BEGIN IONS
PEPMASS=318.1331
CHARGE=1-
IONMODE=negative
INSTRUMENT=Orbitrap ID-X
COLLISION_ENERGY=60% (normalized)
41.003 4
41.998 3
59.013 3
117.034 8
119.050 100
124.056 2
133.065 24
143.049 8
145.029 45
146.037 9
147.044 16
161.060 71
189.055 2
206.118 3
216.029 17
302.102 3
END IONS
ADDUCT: [M-H]-
FORMULA: C17H21NO5
FRAGMENTS: 216.029 C11H6NO4-; 161.060 C10H9O2-; 145.029 C9H5O2-; 133.065 C9H9O-; 119.050 C8H7O-
SMILES: CCOCCCN1C(=O)C(O)=C(C(C)=O)C1c1ccc(O)cc1
